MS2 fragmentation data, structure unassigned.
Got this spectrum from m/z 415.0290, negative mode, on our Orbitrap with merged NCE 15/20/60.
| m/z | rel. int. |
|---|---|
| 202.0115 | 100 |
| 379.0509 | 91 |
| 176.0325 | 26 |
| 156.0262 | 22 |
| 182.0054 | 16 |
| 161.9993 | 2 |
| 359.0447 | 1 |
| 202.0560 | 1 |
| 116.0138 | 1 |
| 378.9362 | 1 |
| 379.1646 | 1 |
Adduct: [M+Cl]-
Neutral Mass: 380.0596
Formula: C15H10F6N2O3
Smiles: O=C(Nc1cc(C(F)(F)F)ccc1O)Nc1cc(C(F)(F)F)ccc1O
